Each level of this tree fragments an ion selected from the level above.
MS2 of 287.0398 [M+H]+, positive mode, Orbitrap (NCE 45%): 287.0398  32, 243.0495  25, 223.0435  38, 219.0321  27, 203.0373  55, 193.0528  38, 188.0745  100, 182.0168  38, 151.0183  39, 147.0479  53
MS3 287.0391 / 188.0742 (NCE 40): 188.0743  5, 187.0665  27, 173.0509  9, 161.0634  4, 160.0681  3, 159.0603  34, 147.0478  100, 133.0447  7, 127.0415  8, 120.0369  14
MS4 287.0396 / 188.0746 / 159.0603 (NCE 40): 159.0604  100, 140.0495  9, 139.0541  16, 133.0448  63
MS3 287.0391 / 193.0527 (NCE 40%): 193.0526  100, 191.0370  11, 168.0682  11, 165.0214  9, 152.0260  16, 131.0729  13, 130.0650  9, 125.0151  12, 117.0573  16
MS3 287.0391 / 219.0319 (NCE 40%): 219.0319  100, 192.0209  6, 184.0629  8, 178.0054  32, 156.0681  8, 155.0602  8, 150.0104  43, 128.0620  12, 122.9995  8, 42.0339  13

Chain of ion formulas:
C12H10ClF2N2O2+, minus CHClFO2 gives C11H9FN2+, minus HN2 gives C11H8F+
C12H10ClF2N2O2+, minus C2F2O2 gives C10H10ClN2+
C12H10ClF2N2O2+, minus CH2F2O gives C11H8ClN2O+
1. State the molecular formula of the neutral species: C12H9ClF2N2O2
2. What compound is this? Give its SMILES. Cc1nn(-c2ccccc2Cl)c(C(F)F)c1C(=O)O
